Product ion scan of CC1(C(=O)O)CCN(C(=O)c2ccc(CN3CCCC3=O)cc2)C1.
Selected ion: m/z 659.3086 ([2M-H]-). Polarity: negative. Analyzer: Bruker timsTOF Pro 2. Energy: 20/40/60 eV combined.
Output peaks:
(329.1505 1.000)
(285.1609 0.289)
(217.0979 0.037)
(174.0921 0.031)
CCS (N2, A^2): 249.9
